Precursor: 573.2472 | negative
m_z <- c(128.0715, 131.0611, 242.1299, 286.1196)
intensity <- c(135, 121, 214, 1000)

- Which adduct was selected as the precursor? [2M-H]-
- Provide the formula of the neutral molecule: C15H17N3O3
- Fragment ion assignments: 286.1196 C15H16N3O3-; 242.1299 C14H16N3O-; 131.0611 C8H7N2-; 128.0715 C6H10NO2-
- Predicted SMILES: CC1CN(C(=O)Cn2ncc3ccccc32)CC1C(=O)O
- Instrument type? Bruker timsTOF Pro 2
- Which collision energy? 20/40/60 eV combined
- Collision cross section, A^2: 231.9
